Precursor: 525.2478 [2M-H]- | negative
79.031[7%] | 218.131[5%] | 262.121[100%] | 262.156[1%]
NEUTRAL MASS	263.1270
FORMULA	C13H17N3O3
FRAGMENTS	262.121 C13H16N3O3-, 218.131 C12H16N3O-, 79.031 C4H3N2-
SMILES	O=C(O)CCC1CCCN(C(=O)c2ccnnc2)C1
INSTRUMENT	Bruker timsTOF Pro 2
COLLISION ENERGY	40 eV
CCS	220.8
